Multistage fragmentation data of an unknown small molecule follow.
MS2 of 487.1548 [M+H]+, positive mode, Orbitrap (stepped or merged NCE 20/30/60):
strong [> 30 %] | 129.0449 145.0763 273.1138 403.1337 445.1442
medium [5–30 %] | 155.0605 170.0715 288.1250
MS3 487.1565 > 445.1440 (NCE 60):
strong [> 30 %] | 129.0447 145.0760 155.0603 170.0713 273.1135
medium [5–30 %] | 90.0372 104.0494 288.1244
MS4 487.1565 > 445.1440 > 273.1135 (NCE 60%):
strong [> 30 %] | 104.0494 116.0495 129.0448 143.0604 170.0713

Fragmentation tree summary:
C25H23N6O3S+ -(C2H2O)-> C23H21N6O2S+
formula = C25H22N6O3S
smiles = CCSc1nnc2c(n1)OC(c1cn(C(C)=O)nc1-c1ccccc1)N(C(C)=O)c1ccccc1-2
